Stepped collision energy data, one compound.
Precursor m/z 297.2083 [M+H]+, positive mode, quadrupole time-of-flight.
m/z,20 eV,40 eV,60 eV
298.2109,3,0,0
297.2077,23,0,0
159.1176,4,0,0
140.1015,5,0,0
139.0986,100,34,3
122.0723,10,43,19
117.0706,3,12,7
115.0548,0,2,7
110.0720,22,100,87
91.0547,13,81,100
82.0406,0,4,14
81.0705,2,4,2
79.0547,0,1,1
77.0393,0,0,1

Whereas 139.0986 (C6H11N4+) is the most intense fragment under gentle conditions, 91.0547 (C7H7+) prevails under harsh ones.
Formula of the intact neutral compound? C18H24N4. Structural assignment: c1ccc(C(CC2CCC2)NCc2nnc3n2CCC3)cc1. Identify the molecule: (2-cyclobutyl-1-phenylethyl)({5H,6H,7H-pyrrolo[2,1-c][1,2,4]triazol-3-yl}methyl)amine.
